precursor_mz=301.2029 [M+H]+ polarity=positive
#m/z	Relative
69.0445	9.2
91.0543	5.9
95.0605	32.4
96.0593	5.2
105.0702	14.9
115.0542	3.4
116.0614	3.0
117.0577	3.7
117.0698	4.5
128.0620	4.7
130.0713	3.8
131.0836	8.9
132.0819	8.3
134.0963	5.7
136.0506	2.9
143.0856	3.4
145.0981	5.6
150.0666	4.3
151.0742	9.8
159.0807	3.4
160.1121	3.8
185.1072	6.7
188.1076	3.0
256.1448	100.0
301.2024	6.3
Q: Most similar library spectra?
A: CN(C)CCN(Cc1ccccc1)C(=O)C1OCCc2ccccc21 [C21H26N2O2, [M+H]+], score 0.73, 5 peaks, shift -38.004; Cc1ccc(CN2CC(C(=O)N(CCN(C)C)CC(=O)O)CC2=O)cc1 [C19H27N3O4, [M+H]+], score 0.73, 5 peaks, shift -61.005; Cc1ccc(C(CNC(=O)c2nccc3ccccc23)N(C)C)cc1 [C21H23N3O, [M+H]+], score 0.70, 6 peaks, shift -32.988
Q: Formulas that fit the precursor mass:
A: C14H25FN4O2 (-1.8 ppm), C17H24N4O (+2.0 ppm), C12H24F4N4 (+6.4 ppm), C10H21FN10 (+7.2 ppm); 11 CHNOPSFCl formulas within 10 ppm
Q: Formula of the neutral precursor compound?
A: C17H24N4O
Q: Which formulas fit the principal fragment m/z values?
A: 256.1448 C15H18N3O+; 185.1072 C12H13N2+; 151.0742 C7H9N3O+; 132.0819 C9H10N+; 131.0836 C10H11+; 105.0702 C8H9+; 95.0605 C5H7N2+; 69.0445 C3H5N2+
Q: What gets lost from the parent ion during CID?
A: C2H7N (dimethylamine or ethylamine) to 256.1448
Q: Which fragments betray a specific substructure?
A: 91.0543 = benzyl/tropylium
Q: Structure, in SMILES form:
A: Cc1ccc(C(CNC(=O)C(C)n2ccnc2)N(C)C)cc1
Q: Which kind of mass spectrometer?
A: Bruker timsTOF Pro 2
Q: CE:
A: 20/40/60 eV combined
Q: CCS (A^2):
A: 176.3
